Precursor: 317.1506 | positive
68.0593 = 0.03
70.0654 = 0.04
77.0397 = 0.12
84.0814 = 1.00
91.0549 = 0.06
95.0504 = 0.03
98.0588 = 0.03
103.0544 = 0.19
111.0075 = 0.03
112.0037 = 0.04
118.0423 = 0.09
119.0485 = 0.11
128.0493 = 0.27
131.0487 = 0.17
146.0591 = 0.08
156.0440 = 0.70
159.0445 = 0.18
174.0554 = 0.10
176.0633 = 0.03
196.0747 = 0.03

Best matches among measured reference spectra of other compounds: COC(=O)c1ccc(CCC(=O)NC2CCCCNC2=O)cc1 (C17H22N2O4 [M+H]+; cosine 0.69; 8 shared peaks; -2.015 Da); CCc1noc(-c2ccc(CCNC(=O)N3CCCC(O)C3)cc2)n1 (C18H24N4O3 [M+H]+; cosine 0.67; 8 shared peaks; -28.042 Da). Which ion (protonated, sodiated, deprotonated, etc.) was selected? [M+H]+. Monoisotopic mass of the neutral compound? 316.1423. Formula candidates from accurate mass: C20H19F3 (-1.8 ppm), C17H20N2O4 (+3.2 ppm), C7H19ClF2N10 (-5.5 ppm), C18H21FN2S (+7.5 ppm), C13H22FN4O2P (-9.9 ppm); 46 CHNOPSFCl formulas within 10 ppm. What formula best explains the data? C17H20N2O4. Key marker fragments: 77.0397 = phenyl. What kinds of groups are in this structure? amide, lactam, methoxy, benzene ring, furan. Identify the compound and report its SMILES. COCc1c(C(=O)NC2CCCCNC2=O)oc2ccccc12. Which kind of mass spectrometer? Bruker timsTOF Pro 2. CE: 60 eV. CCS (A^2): 241.6.
